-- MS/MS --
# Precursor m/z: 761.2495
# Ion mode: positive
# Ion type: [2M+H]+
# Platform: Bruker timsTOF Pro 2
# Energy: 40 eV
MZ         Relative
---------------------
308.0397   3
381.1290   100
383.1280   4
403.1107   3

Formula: C18H21FN2O4S
Precursor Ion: C36H43F2N4O8S2+
